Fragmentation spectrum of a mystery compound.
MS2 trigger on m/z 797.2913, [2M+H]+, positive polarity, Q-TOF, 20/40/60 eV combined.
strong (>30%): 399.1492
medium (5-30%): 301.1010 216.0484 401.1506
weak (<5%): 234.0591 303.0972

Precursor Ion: C40H45N8O6S2+
Formula: C20H22N4O3S
Smiles: CCc1nnc(C2CC(O)CN2C(=O)c2csc(Cc3ccc(C)cc3)n2)o1
